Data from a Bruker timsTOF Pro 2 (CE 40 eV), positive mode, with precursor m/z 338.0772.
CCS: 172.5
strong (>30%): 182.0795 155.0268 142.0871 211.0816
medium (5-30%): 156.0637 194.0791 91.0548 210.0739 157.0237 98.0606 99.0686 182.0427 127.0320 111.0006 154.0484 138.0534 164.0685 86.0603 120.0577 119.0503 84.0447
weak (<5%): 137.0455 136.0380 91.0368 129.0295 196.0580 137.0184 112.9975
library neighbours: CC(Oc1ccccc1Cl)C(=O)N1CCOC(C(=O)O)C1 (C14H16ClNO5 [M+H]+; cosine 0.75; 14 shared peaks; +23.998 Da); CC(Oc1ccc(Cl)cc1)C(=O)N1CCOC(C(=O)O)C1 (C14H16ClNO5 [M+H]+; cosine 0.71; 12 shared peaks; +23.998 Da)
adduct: [M+H]+
neutral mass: 337.0693
formula: C14H15ClF3NO3
rdbe: 6
name: 2-(3-chlorophenoxy)-1-[3-hydroxy-3-(trifluoromethyl)pyrrolidin-1-yl]propan-1-one
smiles: CC(Oc1cccc(Cl)c1)C(=O)N1CCC(O)(C(F)(F)F)C1
